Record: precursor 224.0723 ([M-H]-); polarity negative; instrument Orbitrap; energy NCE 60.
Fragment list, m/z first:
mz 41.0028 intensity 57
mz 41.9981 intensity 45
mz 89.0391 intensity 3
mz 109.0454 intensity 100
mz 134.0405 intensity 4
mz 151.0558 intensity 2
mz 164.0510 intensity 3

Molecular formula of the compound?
C11H12FNO3
Q: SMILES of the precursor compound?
CC(=O)NC(C(=O)O)c1ccc(F)c(C)c1
